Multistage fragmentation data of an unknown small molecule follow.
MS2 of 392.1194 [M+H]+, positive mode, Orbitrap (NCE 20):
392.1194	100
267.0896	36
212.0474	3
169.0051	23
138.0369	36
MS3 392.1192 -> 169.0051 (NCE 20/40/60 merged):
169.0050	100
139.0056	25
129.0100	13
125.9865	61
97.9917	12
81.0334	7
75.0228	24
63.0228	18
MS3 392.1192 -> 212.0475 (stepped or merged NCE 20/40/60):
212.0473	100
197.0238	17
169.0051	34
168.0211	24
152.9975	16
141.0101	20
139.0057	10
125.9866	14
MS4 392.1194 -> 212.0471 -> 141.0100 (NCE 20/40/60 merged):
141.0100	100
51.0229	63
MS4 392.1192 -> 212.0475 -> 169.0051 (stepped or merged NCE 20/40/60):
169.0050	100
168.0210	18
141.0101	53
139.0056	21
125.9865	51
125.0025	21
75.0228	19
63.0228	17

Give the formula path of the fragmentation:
C19H23ClN3O2S+ -(C11H17N3S)-> C8H6ClO2+
C19H23ClN3O2S+ -(C9H12N2S)-> C10H11ClNO2+ -(C3H5NO)-> C7H6ClO+
C19H23ClN3O2S+ -(C9H12N2S)-> C10H11ClNO2+ -(C2H5N)-> C8H6ClO2+
Which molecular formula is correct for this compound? C19H22ClN3O2S
Output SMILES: COc1ccc(Cl)cc1C(=O)N1CCN(Cc2nc(C3CC3)cs2)CC1
